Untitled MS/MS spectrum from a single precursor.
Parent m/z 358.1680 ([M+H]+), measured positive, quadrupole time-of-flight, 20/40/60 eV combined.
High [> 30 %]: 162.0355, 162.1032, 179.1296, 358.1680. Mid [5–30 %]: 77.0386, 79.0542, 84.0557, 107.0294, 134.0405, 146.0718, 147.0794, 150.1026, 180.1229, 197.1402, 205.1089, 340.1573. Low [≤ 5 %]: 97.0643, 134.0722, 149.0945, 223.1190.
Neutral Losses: H2O (water) to 340.1573
Formula: C18H20FN5O2
Groups: amide; alcohol; benzene ring; indole; aryl fluoride
Smiles: Cn1cnnc1C1CC(O)C(CNC(=O)c2cc3c(F)cccc3[nH]2)C1
